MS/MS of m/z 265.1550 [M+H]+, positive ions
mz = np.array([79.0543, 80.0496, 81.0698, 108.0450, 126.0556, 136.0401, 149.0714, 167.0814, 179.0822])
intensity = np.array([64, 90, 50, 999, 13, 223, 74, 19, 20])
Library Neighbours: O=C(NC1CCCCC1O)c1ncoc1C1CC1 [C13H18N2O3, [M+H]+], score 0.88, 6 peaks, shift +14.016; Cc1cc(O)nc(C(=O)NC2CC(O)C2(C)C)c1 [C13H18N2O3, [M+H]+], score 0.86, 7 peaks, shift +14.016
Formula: C14H20N2O3
Fragments: 149.0714 C8H9N2O+, 136.0401 C7H6NO2+, 108.0450 C6H6NO+, 81.0698 C6H9+, 80.0496 C5H6N+, 79.0543 C6H7+
Smiles: Cc1cc(O)nc(C(=O)N(C)CCC2CCCO2)c1
Instrument: Bruker timsTOF Pro 2
Collision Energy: 40 eV
Ccs: 160.2
